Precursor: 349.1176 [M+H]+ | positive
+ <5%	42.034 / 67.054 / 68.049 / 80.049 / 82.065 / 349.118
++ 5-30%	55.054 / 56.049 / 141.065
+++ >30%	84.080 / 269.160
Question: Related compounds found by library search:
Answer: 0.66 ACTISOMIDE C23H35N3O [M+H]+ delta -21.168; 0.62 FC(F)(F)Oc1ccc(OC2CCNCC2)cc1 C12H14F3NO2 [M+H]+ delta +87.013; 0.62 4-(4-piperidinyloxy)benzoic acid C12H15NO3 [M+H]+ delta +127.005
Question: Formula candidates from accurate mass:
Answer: C12H20N4O6S (-0.1 ppm), C10H22F2N4O3S2 (+0.5 ppm), C20H19ClF2O (+3.1 ppm), C14H22Cl2N4O2 (-4.8 ppm); 50 CHNOPSFCl formulas within 5 ppm
Question: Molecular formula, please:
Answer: C12H20N4O6S
Question: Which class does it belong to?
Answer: Organic acids and derivatives / Carboxylic acids and derivatives
Question: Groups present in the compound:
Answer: amide; secondary amine; urea; piperidine
Question: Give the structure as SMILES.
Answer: O=C(NC1CCNCC1)C1CCC2CN1C(=O)N2OS(=O)(=O)O
Question: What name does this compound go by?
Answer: Relebactam
Question: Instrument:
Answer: Orbitrap ID-X
Question: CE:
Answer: merged NCE 15/20/60
